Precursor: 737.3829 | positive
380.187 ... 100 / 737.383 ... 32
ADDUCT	[2M+Na]+
FORMULA	C19H24FN5O
INSTRUMENT	Bruker timsTOF Pro 2
COLLISION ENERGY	20 eV
CCS	284.3
